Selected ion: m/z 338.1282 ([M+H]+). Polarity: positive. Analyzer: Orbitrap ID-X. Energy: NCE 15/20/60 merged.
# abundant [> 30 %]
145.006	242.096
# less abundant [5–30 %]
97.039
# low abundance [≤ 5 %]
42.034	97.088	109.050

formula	C14H19N5O3S
smiles	Cn1cc(S(=O)(=O)N2CCC(COc3ncccn3)CC2)cn1
